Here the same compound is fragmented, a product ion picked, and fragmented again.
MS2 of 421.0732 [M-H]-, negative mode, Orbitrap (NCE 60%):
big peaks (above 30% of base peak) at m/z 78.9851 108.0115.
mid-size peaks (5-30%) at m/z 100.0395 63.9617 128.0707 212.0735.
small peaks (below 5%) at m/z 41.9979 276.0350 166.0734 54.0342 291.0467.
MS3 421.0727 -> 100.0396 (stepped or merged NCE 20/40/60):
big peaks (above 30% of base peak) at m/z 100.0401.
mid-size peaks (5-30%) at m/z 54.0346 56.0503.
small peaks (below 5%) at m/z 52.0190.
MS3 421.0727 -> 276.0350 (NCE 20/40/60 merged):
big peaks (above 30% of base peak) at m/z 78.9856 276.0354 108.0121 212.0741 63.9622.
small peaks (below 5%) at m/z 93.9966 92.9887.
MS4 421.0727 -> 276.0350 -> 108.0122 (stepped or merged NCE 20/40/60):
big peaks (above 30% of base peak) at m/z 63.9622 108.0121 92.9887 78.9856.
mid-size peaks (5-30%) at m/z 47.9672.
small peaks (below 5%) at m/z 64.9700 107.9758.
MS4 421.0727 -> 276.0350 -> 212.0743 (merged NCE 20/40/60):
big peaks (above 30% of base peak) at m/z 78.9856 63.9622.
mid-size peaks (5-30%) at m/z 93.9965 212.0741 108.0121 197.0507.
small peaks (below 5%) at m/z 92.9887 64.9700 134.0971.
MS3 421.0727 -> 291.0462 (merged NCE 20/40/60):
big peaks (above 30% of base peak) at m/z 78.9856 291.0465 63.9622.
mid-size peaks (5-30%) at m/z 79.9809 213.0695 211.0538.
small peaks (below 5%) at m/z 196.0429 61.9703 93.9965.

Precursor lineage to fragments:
C15H21N2O8S2- -(C11H15NO6S2)-> C4H6NO2-
C15H21N2O8S2- -(C2H11NO4S)-> C13H10NO4S- -(C11H4O2)-> C2H6NO2S-
C15H21N2O8S2- -(C5H6O4)-> C10H15N2O4S2-
{"formula": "C15H22N2O8S2", "smiles": "Cc1ccc(S(=O)(=O)NC(CCC(=O)O)C(=O)O)c(C)c1N(C)S(C)(=O)=O"}
